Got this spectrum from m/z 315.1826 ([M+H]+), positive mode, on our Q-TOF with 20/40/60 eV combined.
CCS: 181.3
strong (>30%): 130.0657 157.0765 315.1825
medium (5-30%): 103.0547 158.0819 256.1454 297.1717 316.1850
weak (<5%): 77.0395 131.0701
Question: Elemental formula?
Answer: C17H22N4O2
Question: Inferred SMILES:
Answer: NC(=O)CC1(O)CCCN(Cc2ccc(-n3ccnc3)cc2)C1
